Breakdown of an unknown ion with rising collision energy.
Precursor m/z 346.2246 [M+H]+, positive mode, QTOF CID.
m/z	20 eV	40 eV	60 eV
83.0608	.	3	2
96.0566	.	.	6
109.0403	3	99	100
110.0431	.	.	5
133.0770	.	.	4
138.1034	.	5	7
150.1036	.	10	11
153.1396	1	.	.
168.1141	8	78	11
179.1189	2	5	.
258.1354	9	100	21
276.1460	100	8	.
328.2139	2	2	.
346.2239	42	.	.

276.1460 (C13H18N5O2+) is most intense at low collision energy but is overtaken by 109.0403 (C5H5N2O+) at high collision energy.
Which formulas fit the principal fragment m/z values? 276.1460 C13H18N5O2+, 258.1354 C13H16N5O+, 168.1141 C8H14N3O+, 150.1036 C8H12N3+, 109.0403 C5H5N2O+. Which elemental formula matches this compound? C18H27N5O2. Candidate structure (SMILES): CCC(CC)n1nc(C)cc1C(=O)Nc1cc(C2CCOCC2)[nH]n1.
